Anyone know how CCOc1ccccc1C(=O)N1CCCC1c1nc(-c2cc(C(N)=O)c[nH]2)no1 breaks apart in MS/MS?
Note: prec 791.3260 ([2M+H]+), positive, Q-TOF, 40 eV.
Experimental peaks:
121.0651 8; 149.0603 100; 218.1183 8; 246.1123 6; 396.1670 41
